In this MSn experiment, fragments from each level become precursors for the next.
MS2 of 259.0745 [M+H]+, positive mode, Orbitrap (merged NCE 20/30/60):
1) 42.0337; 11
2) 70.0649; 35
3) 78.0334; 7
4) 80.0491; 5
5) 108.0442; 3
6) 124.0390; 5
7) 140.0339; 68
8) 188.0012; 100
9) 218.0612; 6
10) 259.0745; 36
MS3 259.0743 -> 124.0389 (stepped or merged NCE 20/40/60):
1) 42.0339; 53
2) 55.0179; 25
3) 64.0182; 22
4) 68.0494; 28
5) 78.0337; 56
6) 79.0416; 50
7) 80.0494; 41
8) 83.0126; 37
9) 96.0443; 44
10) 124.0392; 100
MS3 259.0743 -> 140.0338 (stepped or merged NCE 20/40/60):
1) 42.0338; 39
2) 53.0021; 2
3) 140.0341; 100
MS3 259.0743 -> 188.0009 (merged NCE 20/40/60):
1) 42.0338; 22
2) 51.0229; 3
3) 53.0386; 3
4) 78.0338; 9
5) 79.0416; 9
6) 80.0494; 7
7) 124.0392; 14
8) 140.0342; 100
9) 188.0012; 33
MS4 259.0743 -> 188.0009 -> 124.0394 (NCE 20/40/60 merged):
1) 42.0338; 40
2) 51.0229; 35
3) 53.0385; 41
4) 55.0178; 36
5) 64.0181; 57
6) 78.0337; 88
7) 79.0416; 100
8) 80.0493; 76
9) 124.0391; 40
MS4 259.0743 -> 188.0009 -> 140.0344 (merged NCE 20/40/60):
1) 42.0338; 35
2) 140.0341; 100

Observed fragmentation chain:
C10H15N2O4S+ -(C4H9NO2S)-> C6H6NO2+
C10H15N2O4S+ -(C4H9N)-> C6H6NO4S+ -(O2S)-> C6H6NO2+
C10H15N2O4S+ -(C4H9N)-> C6H6NO4S+ -(OS)-> C6H6NO3+
- what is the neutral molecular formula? C10H14N2O4S
- Assigned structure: Cn1cc(S(=O)(=O)N2CCCC2)cc1C(=O)O
